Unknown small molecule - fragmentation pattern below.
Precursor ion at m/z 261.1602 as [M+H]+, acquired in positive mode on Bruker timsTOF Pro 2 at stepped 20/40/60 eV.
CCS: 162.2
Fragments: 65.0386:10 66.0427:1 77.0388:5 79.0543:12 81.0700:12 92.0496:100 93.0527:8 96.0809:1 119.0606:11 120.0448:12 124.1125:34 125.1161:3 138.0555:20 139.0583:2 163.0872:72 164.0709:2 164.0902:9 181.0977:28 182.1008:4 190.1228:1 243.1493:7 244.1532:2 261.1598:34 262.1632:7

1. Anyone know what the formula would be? C15H20N2O2
2. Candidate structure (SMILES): Cc1cccc(C(=O)N2CCOC3(CCCC3)C2)n1
